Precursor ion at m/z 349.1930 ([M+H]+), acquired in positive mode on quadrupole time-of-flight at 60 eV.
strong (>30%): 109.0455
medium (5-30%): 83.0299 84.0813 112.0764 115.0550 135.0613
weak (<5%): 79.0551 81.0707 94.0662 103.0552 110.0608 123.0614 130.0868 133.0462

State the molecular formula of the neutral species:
C19H25FN2O3
Characteristic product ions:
109.0455 = fluorobenzyl; 84.0813 = tetrahydropyridinium (piperidine type)
Please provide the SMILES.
O=C(O)C1CCN(C(=O)NC(c2cccc(F)c2)C2CCCC2)CC1
